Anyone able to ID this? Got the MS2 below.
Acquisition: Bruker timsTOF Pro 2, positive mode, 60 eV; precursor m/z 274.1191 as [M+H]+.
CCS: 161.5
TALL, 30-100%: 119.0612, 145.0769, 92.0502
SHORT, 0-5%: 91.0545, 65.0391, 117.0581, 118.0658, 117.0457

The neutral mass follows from [M+H]+ as 274.1191 - 1.0073 = 273.1118 Da.
Of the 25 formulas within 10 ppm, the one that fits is C14H15N3O3 (+1.8 ppm, RDBE 9).
Formulas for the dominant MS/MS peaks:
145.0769 C9H9N2+, loss of C5H7NO3
119.0612 C7H7N2+, loss of C7H9NO3
Each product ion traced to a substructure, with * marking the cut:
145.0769 *Cc1cn2cccc(C)c2n1
119.0612 *c1cn2cccc(*)c2n1
Pretty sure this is OC(=O)C1(C(=O)NCc2cn3cccc(C)c3n2)CC1 - formula checks out as C14H15N3O3.
